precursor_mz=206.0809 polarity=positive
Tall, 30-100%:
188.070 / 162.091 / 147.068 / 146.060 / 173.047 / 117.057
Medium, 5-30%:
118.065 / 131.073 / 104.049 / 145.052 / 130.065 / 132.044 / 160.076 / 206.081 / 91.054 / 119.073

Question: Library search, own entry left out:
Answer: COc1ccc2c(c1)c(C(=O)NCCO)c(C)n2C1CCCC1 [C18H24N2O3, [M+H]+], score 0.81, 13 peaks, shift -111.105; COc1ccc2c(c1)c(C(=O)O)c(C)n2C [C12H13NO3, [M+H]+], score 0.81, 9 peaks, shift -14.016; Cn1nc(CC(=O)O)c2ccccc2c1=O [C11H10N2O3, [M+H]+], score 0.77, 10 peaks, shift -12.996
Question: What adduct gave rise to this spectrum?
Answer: [M+H]+
Question: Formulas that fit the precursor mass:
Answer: C9H13F2NS (-0.3 ppm), C11H11NO3 (-1.3 ppm), C6H12ClN5O (+2.9 ppm); 4 CHNOPSFCl formulas within 5 ppm
Question: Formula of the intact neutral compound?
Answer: C11H11NO3
Question: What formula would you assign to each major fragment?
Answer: 188.070 C11H10NO2+; 173.047 C10H7NO2+; 162.091 C10H12NO+; 147.068 C9H9NO+; 146.060 C9H8NO+; 131.073 C9H9N+; 118.065 C8H8N+; 117.057 C8H7N+
Question: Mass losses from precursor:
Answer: H2O (water) to 188.070, CO2 (carbon dioxide) to 162.091
Question: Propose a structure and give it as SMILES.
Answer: COc1ccc2[nH]c(C)c(C(=O)O)c2c1
Question: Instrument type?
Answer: Orbitrap ID-X, MSn scans merged into one pseudo-MS2
Question: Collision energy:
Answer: NCE 20/30/40/60 merged
